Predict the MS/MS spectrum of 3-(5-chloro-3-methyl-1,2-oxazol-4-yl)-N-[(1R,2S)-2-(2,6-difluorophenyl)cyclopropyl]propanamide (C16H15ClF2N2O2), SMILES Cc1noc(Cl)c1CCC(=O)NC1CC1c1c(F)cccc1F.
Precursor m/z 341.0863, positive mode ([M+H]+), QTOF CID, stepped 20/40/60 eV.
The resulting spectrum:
**+++ [above 30% of base peak]** 127.036 [C7H5F2+]	170.078 [C9H10F2N+]
**++ [5-30%]** 75.996 [C2H3ClN+]	130.006 [C5H5ClNO+]	133.045	135.048 [C8H6FN+]	153.051 [C9H7F2+]	155.055 [C8H7F2N+]
**+ [below 5%]** 150.072 [C9H9FN+]	172.016 [C7H7ClNO2+]
CCS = 170.9
